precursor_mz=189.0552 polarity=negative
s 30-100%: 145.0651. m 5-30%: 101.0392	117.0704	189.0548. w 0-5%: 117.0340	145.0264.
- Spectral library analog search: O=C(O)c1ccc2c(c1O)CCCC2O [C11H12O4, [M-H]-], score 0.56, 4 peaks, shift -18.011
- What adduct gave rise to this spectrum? [M-H]-
- Molecular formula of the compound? C11H10O3
- Annotate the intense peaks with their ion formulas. 145.0651 C10H9O-; 117.0704 C9H9-; 101.0392 C8H5-
- Structure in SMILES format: CCc1c(C(=O)O)oc2ccccc12
- Instrument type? Orbitrap ID-X
- CE: merged NCE 15/20/60
